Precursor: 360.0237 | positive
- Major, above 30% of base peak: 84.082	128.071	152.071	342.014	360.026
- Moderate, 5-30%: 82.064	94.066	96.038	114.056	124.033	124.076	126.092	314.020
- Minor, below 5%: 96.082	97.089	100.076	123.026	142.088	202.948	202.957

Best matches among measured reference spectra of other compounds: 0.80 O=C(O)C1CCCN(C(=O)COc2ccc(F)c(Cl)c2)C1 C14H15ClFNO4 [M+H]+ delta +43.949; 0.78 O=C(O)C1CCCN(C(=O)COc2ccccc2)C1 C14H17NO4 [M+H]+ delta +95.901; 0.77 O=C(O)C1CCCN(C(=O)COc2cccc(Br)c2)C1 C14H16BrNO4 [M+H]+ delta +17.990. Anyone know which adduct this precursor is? [M+H]+. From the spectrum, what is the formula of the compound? C14H15BrFNO4. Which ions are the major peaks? 342.014 C14H14BrFNO3+, 314.020 C13H14BrFNO2+, 128.071 C6H10NO2+, 126.092 C7H12NO+, 84.082 C5H10N+. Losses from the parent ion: H2O (water) to 342.014, CH2O2 (formic acid (or H2O + CO)) to 314.020. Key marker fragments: 84.082 = tetrahydropyridinium (piperidine type). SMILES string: O=C(O)C1CCCN(C(=O)COc2ccc(Br)cc2F)C1. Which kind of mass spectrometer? Bruker timsTOF Pro 2. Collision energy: stepped 20/40/60 eV. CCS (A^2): 170.7.
